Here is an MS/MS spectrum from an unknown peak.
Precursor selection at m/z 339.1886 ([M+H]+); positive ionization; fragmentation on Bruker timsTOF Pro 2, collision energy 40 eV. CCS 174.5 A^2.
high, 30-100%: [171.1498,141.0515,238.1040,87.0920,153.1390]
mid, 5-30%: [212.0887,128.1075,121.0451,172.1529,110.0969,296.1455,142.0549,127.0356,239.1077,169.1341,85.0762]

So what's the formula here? C18H24F2N2O2. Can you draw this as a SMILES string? O=C(CCc1cc(F)ccc1F)N1CCN(C2CCCC2O)CC1. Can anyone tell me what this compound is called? 3-(2,5-difluorophenyl)-1-[4-(2-hydroxycyclopentyl)piperazin-1-yl]propan-1-one.
